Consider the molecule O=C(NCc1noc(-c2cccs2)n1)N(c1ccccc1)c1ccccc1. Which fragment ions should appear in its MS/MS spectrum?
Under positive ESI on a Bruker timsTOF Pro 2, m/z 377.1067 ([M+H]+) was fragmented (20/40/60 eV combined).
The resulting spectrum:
(92.050 6) C6H6N+
(93.034 6)
(110.990 6)
(167.074 36) C12H9N+
(168.081 100) C12H10N+
(170.097 60) C12H12N+
(196.076 77) C13H10NO+
(208.018 13) C8H6N3O2S+
(377.107 9) C20H17N4O2S+
Ion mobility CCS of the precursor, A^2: 190.8
